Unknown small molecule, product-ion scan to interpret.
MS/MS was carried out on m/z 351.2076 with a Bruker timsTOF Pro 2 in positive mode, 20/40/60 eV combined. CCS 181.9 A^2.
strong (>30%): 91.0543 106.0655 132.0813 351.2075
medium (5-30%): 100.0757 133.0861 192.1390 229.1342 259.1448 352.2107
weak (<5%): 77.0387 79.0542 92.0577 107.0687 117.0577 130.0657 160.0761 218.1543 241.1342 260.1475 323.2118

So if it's [M+H]+, the molecule itself is 351.2076 - 1.0073 = 350.2003 Da.
Within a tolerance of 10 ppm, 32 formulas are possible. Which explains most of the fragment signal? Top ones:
C19H27FN2O3 -0.7 ppm, 81%
C22H26N2O2 +2.6 ppm, 81%
C17H27ClN6 +5.0 ppm, 78%
C15H23FN8O +7.0 ppm, 76%
C19H30N2O2S -7.1 ppm, 80%
Tied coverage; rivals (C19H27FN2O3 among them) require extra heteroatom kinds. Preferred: C22H26N2O2, +2.6 ppm, RDBE 11.
Taking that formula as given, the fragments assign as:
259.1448 C15H19N2O2+, loss of toluene (C7H8)
192.1390 C12H18NO+, loss of C10H9NO
132.0813 C9H10N+, loss of C13H17NO2
106.0655 C7H8N+, loss of C15H19NO2
91.0543 C7H7+, loss of C15H20N2O2; benzyl/tropylium
Which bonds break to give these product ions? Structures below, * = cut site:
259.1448 *OCC1CCN(C2CCc3ccccc3NC2=O)C1
192.1390 *N1CCC(COCc2ccccc2)C1
106.0655 *Cc1ccccc1N*
91.0543 *Cc1ccccc1
Compound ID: 3-{3-[(benzyloxy)methyl]pyrrolidin-1-yl}-2,3,4,5-tetrahydro-1H-1-benzazepin-2-one; molecular formula C22H26N2O2; SMILES O=C1Nc2ccccc2CCC1N1CCC(COCc2ccccc2)C1
